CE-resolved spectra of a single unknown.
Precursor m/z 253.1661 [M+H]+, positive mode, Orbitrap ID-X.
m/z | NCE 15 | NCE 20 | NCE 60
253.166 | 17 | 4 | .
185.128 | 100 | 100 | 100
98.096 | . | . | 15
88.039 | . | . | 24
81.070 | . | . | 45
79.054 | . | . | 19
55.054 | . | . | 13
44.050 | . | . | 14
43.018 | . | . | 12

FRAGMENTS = 185.128 C9H17N2O2+; 98.096 C6H12N+; 81.070 C6H9+; 79.054 C6H7+; 55.054 C4H7+; 44.050 C2H6N+; 43.018 C2H3O+
FORMULA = C12H20N4O2
SMILES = O=C(NCCn1ccnc1)N1CCCC(CO)C1
